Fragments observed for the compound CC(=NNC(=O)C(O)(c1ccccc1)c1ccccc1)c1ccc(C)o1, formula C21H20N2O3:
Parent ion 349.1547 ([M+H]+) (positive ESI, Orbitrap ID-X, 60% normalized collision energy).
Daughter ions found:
- Medium, 5–30 %: 95.049	108.044 [C6H6NO+]	123.068 [C7H9NO+]	165.070 [C13H9+]	208.076 [C14H10NO+]
- Large, > 30 %: 53.038 [C4H5+]	122.060 [C7H8NO+]	180.081 [C13H10N+]
